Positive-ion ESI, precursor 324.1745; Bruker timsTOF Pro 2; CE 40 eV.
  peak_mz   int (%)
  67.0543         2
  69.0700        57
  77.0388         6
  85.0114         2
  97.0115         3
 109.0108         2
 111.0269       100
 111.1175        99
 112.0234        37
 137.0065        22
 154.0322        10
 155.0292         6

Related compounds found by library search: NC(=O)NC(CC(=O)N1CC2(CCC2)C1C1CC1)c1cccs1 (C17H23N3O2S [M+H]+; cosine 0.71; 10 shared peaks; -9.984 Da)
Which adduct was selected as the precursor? [M+H]+
Monoisotopic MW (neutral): 323.1667
Formula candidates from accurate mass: C16H25N3O2S (+1.5 ppm), C13H24ClF2N5 (-5.0 ppm), C12H21N9S (+9.8 ppm); 28 CHNOPSFCl formulas within 10 ppm
Chemical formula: C16H25N3O2S
Fragment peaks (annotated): 137.0065 C7H5OS+, 112.0234 C5H6NS+, 111.1175 C8H15+, 111.0269 C6H7S+, 69.0700 C5H9+
What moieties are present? amide; urea; thiophene
What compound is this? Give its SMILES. CC1CCC(C)(NC(=O)CC(NC(N)=O)c2cccs2)CC1
So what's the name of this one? 3-(carbamoylamino)-N-(1,4-dimethylcyclohexyl)-3-(thiophen-2-yl)propanamide
